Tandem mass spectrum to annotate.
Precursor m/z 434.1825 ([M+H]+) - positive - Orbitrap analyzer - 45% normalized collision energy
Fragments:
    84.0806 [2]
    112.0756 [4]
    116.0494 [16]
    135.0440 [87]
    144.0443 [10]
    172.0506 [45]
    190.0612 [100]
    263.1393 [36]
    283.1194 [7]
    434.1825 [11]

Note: [M+H]+ assumed; M = 434.1825 - 1.0073 = 433.1752 Da.
Neutral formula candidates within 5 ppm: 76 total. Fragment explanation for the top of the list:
C14H25FN9O4P +0.3 ppm, 100%
C23H23N5O4 +0.5 ppm, 100%
C20H24FN5O5 -2.1 ppm, 100%
C19H27F3N3O3P +2.3 ppm, 100%
C18H24ClN9O2 +2.5 ppm, 100%
Equal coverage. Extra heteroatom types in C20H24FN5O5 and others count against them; C23H23N5O4 stands (+0.5 ppm, RDBE 15).
Product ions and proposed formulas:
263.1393 C14H19N2O3+, loss of C9H5N3O
172.0506 C9H6N3O+, loss of C14H18N2O3
144.0443 C9H6NO+, loss of C14H18N4O3
135.0440 C8H7O2+, loss of C15H17N5O2; methylenedioxybenzyl or methoxybenzoyl
116.0494 C8H6N+, loss of C15H18N4O4
Cleaved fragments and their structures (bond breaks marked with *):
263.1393 *N1CCCC(C(=O)NCc2ccc3c(c2)OCO3)C1
172.0506 *C(=O)c1cc(-c2ccncc2)n[nH]1
135.0440 *Cc1ccc2c(c1)OCO2
Assigned: N-[(2H-1,3-BENZODIOXOL-5-YL)METHYL]-1-[5-(PYRIDIN-4-YL)-1H-PYRAZOLE-3-CARBONYL]PIPERIDINE-3-CARBOXAMIDE / C23H23N5O4 / O=C(NCc1ccc2c(c1)OCO2)C1CCCN(C(=O)c2cc(-c3ccncc3)n[nH]2)C1
Isomeric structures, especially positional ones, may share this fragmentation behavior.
